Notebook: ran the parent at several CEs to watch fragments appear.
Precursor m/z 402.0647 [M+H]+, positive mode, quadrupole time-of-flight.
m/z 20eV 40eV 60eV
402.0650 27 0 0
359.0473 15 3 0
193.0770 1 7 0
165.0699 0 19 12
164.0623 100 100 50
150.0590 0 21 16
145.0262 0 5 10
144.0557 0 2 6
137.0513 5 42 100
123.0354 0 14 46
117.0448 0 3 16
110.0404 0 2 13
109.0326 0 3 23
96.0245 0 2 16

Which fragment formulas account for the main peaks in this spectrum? 110.0404 C6H5FN+
Give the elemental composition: C15H11F4N5O2S
2D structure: n1nc(C)n(-c2ccc(F)c(NS(=O)(=O)c3ccccc3C(F)(F)F)c2)n1
Exam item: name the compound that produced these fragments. N-[2-fluoro-5-(5-methyl-1H-1,2,3,4-tetrazol-1-yl)phenyl]-2-(trifluoromethyl)benzene-1-sulfonamide
